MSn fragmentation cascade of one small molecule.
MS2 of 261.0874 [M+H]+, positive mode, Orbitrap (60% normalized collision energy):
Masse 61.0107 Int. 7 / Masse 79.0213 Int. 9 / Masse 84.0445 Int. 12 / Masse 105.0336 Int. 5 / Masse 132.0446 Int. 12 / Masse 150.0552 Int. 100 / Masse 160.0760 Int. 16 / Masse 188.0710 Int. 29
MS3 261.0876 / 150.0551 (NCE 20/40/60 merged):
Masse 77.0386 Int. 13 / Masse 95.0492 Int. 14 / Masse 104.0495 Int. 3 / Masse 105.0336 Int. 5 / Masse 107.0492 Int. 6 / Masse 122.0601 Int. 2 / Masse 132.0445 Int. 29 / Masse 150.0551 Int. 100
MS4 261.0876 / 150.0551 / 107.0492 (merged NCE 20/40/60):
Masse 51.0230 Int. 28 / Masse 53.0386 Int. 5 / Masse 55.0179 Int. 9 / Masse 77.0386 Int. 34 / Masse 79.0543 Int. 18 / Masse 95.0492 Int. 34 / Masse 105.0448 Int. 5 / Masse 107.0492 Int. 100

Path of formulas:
C13H13N2O4+, minus C5H5NO2 gives C8H8NO2+, minus CHNO gives C7H7O+
Anyone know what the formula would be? C13H12N2O4
Molecular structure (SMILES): C1(=O)CCC(N2Cc3cc(O)ccc3C2=O)C(=O)N1
